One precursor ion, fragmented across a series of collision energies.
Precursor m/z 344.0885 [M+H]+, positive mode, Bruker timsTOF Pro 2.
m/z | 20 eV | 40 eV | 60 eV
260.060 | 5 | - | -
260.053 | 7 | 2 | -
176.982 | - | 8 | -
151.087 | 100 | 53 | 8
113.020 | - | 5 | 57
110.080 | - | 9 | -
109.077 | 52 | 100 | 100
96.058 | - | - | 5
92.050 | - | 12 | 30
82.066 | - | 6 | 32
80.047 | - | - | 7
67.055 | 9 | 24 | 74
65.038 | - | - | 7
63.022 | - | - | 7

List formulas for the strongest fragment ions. 113.020 C6H3F2+; 82.066 C5H8N+; 67.055 C5H7+
From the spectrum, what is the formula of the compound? C14H15F2N3O3S
Proposed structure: C1CCC(NS(=O)(=O)c2cc(F)ccc2F)(c2noc(C)n2)C1
